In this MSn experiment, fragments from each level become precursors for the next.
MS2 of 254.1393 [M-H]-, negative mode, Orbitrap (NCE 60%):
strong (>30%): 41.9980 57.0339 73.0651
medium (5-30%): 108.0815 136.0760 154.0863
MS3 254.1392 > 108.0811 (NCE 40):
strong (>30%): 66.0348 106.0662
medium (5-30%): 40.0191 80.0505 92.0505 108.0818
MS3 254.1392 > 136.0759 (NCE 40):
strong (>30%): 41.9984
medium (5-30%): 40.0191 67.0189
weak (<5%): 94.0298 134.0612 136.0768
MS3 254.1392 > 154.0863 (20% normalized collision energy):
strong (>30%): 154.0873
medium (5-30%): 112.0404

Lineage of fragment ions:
C13H20NO4- -(C6H10O4)-> C7H10N-
C13H20NO4- -(C5H10O3)-> C8H10NO-
C13H20NO4- -(C5H8O2)-> C8H12NO2-
Assigned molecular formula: C13H21NO4
Output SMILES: O(C(=O)N1CCCC1(CC=C)C(=O)O)C(C)(C)C
